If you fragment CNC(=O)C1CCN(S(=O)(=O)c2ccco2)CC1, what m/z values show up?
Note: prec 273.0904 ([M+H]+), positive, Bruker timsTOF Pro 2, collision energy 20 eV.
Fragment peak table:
strong (>30%): 160.007 [C5H6NO3S+] 205.064 [C7H13N2O3S+] 214.054 [C9H12NO3S+] 242.049 [C10H12NO4S+]
medium (5-30%): 123.023 130.980 [C4H3O3S+] 177.069 [C6H13N2O2S+] 273.091 [C11H17N2O4S+]
CCS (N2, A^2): 155.0
